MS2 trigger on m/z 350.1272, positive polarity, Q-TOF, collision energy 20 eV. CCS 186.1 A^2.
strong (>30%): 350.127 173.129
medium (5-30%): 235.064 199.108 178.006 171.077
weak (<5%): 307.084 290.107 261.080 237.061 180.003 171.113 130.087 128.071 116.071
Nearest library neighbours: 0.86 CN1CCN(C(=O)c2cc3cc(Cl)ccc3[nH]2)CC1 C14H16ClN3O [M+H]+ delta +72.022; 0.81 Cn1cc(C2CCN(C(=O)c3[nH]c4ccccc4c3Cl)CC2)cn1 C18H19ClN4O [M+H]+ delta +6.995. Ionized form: [M+H]+. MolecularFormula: C17H20ClN3O3. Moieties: ester; amide; methoxy; tertiary amine; benzene ring; indole; aryl chloride. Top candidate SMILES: COC(=O)CN1CCCN(C(=O)c2cc3ccc(Cl)cc3[nH]2)CC1.
